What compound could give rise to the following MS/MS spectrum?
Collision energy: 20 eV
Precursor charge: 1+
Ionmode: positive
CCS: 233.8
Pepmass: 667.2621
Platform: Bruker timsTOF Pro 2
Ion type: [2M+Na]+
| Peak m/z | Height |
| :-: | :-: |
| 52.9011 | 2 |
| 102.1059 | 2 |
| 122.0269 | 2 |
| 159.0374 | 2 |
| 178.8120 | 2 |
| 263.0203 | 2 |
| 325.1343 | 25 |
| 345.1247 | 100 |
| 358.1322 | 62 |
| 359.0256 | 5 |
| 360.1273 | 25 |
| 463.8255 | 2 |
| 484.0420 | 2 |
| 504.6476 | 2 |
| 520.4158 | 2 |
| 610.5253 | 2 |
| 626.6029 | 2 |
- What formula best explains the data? C16H22N2O3S
- Identity: 2-[3-oxo-3-(2-phenylpyrrolidin-1-yl)propyl]-1lambda6,2-thiazolidine-1,1-dione
- What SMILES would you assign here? O=C(CCN1CCCS1(=O)=O)N1CCCC1c1ccccc1
